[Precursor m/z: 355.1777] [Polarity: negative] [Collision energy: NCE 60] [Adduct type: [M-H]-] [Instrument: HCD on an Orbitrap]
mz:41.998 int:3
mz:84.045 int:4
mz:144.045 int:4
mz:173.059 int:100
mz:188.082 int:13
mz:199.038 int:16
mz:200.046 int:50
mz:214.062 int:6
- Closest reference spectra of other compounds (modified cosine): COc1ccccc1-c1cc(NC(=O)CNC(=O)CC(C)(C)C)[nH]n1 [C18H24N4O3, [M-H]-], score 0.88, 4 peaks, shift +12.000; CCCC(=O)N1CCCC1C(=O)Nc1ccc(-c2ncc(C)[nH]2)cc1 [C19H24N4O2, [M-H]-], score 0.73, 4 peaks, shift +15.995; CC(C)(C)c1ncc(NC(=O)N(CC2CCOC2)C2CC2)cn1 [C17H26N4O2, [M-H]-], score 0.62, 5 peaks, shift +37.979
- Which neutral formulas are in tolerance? C19H24N4O3 (+0.4 ppm), C15H29FO8 (+0.9 ppm), C17H26F2N4S (+1.0 ppm), C14H33ClN4S2 (+4.1 ppm), C17H29N2O4P (-4.3 ppm); 26 CHNOPSFCl formulas within 5 ppm
- From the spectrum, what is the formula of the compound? C19H24N4O3
- Identify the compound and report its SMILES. COc1ccccc1-c1cc(NC(=O)C(C(C)C)N2CCCC2=O)n[nH]1
- Known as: N-[3-(2-methoxyphenyl)-1H-pyrazol-5-yl]-3-methyl-2-(2-oxopyrrolidin-1-yl)butanamide
